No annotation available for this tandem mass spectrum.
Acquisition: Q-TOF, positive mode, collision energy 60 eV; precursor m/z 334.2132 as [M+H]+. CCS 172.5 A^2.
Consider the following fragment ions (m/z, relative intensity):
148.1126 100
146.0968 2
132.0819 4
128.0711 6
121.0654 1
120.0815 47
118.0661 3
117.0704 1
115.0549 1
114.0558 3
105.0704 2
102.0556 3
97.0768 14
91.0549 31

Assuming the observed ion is [M+H]+, M is 334.2132 - 1.0073 = 333.2059 Da.
10 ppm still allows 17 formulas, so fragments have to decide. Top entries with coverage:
C18H27N3O3 +2.0 ppm, 100%
C12H28N7O2P +5.1 ppm, 94%
C16H24FN7 -5.4 ppm, 94%
C11H24FN9O2 +6.7 ppm, 94%
No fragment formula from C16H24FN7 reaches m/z 128.0711, yet C18H27N3O3 explains it as C6H10NO2+.
Formula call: C18H27N3O3 | +2.0 ppm | RDBE 7
With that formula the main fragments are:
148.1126 C10H14N+, loss of C8H14N2O3
128.0711 C6H10NO2+, loss of C12H18N2O
120.0815 C8H10N+, loss of C10H18N2O3
97.0768 C5H9N2+, loss of C13H19NO3
91.0549 C7H7+, loss of C11H21N3O3; benzyl/tropylium
The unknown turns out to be methyl 4-{2-[ethyl(methyl)amino]-2-phenylacetyl}-1,4-diazepane-1-carboxylate; its formula is C18H27N3O3 and its SMILES is CCN(C)C(C(=O)N1CCCN(C(=O)OC)CC1)c1ccccc1.
Isomers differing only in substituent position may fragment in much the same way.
